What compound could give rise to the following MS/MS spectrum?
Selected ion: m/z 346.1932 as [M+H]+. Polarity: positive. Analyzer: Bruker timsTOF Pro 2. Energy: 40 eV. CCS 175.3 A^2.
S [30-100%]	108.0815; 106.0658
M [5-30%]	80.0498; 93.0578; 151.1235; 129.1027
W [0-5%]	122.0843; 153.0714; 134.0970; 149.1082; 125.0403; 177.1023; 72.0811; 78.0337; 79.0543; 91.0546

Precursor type [M+H]+; M(neutral) = 346.1932 - 1.0073 = 345.1859 Da.
Mass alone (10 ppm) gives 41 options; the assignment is C19H24FN3O2, error +1.9 ppm, RDBE 9.
Fragment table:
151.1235 C9H15N2+, loss of C10H10FNO2
129.1027 C6H13N2O+, loss of C13H12FNO
122.0843 C7H10N2+, loss of C12H15FNO2
93.0578 C6H7N+, loss of C13H18FN2O2
80.0498 C5H6N+, loss of C14H19FN2O2
Cleaved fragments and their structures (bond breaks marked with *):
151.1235 *N(CC)C(C)c1cccnc1
129.1027 *CC(C)NC(=O)N(*)CC
122.0843 *N(*)C(C)c1cccnc1
93.0578 *C(*)c1cccnc1
Structure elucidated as Fc1ccccc1OCC(C)NC(=O)N(CC)C(C)c1cccnc1; its formula is C19H24FN3O2.
